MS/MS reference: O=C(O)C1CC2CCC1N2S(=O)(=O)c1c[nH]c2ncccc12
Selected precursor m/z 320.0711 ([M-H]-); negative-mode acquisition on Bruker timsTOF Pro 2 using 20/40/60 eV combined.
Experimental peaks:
115.0310|20, 116.0384|92, 117.0463|197, 122.0614|27, 132.0328|28, 140.0718|443, 144.0325|23, 171.0573|29, 180.0006|23, 240.1154|308, 302.0615|34, 320.0714|999
Collision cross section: 164.5
